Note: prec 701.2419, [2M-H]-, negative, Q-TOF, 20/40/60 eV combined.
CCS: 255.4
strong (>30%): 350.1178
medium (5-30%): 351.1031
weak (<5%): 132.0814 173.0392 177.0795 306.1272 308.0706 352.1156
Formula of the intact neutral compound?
C16H21N3O4S
Groups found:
carboxylic acid; aniline nitrogen; sulfonamide; benzene ring; imidazole
Which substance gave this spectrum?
2-methyl-3-{4-[1-(propan-2-yl)-1H-imidazole-4-sulfonamido]phenyl}propanoic acid
Predicted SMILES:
CC(Cc1ccc(NS(=O)(=O)c2cn(C(C)C)cn2)cc1)C(=O)O
